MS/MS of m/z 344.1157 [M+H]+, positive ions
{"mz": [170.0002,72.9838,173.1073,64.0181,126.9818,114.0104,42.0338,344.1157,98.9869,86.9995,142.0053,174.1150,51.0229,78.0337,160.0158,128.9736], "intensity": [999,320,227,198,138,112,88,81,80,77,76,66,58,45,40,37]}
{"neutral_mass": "343.1088", "candidate_formulas": "C10H19ClF5N3O2 (-0.5 ppm), C18H18ClN3O2 (-1.0 ppm), C11H15ClFN9O (+3.5 ppm), C10H15FN9O2P (+4.0 ppm), C15H18FNO7 (+4.9 ppm); 33 CHNOPSFCl formulas within 5 ppm", "formula": "C18H18ClN3O2", "smiles": "Clc1cc(C(=O)N2CCN(C3CC3)c3ccccc32)cnc1OC", "instrument": "Orbitrap ID-X, MSn scans merged into one pseudo-MS2", "collision_energy": "merged NCE 20/30/40/60"}
